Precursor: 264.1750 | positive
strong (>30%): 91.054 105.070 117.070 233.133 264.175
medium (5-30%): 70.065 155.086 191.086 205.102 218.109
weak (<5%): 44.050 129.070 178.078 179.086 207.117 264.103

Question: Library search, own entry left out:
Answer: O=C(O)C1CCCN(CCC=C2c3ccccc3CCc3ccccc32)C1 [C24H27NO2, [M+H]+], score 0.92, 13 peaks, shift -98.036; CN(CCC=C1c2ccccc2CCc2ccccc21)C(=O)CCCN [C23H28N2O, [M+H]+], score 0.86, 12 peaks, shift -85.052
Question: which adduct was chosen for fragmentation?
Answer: [M+H]+
Question: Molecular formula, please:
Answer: C19H21N
Question: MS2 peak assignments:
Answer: 233.133 C18H17+, 191.086 C15H11+, 117.070 C9H9+, 105.070 C8H9+, 91.054 C7H7+
Question: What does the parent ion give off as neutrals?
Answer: CH5N (methylamine) to 233.133
Question: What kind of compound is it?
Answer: Benzenoids / Dibenzocycloheptenes
Question: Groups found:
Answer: secondary amine; benzene ring
Question: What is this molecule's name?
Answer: nortriptyline
Question: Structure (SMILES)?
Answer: CNCCC=C1c2ccccc2CCc2ccccc21
Question: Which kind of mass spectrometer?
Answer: Orbitrap ID-X
Question: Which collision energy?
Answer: 20% (normalized)
